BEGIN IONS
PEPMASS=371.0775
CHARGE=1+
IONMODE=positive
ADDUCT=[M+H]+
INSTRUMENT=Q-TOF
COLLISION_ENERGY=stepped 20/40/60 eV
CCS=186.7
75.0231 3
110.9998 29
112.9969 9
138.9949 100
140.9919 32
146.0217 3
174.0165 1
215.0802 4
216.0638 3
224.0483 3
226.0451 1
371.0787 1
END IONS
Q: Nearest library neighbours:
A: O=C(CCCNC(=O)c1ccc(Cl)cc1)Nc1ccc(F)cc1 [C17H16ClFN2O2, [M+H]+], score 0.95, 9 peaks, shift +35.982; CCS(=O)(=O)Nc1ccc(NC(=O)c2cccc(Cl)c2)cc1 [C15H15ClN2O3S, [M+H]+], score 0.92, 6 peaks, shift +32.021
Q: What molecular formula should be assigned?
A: C17H14ClF3N2O2
Q: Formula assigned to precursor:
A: C17H15ClF3N2O2+
Q: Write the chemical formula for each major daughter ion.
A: 224.0483 C11H11ClNO2+, 146.0217 C6H3F3N+, 138.9949 C7H4ClO+
Q: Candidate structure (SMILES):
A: O=C(CCCNC(=O)c1ccc(Cl)cc1)Nc1ccc(F)c(F)c1F
